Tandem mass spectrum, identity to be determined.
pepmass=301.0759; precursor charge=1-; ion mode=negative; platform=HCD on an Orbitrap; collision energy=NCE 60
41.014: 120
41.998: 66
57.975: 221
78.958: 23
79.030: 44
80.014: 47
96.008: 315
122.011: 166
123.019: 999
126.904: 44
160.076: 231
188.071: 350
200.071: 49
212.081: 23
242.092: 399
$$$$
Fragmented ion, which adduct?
[M-H]-
What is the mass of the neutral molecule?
302.0837
Parent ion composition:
C14H13N4O2S-
Assigned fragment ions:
200.071 C12H10NO2-, 188.071 C11H10NO2-, 160.076 C10H10NO-, 123.019 C5H3N2O2-, 96.008 C4H2NO2-, 80.014 C4H2NO-, 79.030 C4H3N2-, 41.998 CNO-
What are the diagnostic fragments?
41.998 = cyanate
Best-fit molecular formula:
C14H14N4O2S
What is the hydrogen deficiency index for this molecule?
10
Propose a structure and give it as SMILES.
c1(C)ccc(N2CC(C(=O)Nc3nncs3)CC2=O)cc1
